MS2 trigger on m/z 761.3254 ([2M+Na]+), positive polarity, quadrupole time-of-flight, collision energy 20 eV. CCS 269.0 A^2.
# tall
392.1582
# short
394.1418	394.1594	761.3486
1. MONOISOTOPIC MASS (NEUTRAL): 369.1689
2. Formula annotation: C20H23N3O4
3. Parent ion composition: C40H46N6NaO8+
4. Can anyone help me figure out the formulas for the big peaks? 392.1582 C20H23N3NaO4+
